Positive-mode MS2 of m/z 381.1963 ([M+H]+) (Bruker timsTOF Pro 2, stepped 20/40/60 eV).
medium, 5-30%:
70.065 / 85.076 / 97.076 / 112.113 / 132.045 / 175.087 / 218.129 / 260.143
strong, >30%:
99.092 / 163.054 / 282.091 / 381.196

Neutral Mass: 380.1882
Precursor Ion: C18H29N4O3S+
Fragments: 282.091 C12H16N3O3S+, 260.143 C11H22N3O2S+, 99.092 C5H11N2+
Formula: C18H28N4O3S
Rdbe: 7
Groups: amide, tertiary amine, sulfonamide, benzene ring, piperazine
Smiles: O=C(CN1CCN(S(=O)(=O)N2CCCCCC2)CC1)Nc1ccccc1
